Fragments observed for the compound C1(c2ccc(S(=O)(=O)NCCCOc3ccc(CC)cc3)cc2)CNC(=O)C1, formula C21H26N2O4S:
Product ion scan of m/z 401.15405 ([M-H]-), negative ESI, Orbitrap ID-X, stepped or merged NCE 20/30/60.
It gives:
106.04140	14.5
121.06484	100.0
279.07912	8.3
401.15170	18.0
